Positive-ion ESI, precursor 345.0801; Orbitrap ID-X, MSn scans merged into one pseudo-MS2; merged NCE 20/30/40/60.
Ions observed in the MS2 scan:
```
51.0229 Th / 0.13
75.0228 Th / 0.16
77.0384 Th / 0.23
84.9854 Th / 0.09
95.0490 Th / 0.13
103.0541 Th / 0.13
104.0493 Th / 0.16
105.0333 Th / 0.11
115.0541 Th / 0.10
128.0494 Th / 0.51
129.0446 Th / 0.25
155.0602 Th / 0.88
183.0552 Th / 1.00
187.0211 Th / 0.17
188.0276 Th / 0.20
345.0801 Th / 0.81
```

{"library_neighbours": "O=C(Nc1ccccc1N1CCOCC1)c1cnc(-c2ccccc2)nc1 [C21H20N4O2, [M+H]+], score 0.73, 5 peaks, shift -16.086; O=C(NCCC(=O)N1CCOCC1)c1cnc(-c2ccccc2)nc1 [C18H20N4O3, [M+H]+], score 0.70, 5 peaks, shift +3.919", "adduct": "[M+H]+", "formula": "C19H12N4OS", "rdbe": "16", "smiles": "c1ccc(-c2ccc(-c3nn4c(-c5ccccc5)nnc4s3)o2)cc1"}
